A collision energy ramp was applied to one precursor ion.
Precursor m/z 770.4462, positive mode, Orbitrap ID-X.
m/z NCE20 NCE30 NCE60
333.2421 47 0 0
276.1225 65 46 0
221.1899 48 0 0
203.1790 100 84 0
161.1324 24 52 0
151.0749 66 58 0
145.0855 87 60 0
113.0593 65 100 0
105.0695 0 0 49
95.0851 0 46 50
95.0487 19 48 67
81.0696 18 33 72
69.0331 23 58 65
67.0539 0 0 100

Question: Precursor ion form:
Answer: [M+H]+
Question: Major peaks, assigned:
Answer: 161.1324 C12H17+; 151.0749 C9H11O2+; 145.0855 C7H13O3+; 113.0593 C6H9O2+; 105.0695 C8H9+; 95.0851 C7H11+; 95.0487 C6H7O+; 81.0696 C6H9+
Question: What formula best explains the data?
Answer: C43H63NO11
Question: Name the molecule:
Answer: selamectin
Question: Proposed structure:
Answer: COC1CC(OC2C(C)=CCC3CC(CC4(CCC(C)C(C5CCCCC5)O4)O3)OC(=O)C3C=C(C)C(=NO)C4OCC(=CC=CC2C)C34O)OC(C)C1O
